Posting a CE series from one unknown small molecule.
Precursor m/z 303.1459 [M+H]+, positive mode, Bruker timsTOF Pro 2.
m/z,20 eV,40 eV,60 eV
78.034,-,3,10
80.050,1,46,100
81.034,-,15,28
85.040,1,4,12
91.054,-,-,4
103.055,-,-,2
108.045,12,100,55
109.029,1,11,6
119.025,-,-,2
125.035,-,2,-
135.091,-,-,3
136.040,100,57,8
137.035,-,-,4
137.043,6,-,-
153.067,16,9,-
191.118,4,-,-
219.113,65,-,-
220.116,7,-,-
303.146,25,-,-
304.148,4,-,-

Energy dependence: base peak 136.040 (C7H6NO2+) at low CE -> 80.050 (C5H6N+) at high CE.
Question: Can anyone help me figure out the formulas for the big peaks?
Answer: 219.113 C12H15N2O2+, 153.067 C7H9N2O2+, 136.040 C7H6NO2+, 109.029 C6H5O2+, 108.045 C6H6NO+, 85.040 C3H5N2O+, 81.034 C5H5O+, 80.050 C5H6N+
Question: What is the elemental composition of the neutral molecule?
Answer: C15H18N4O3
Question: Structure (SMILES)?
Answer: O=C(NC1CCCC1Oc1cn[nH]c1)c1ocnc1C1CC1
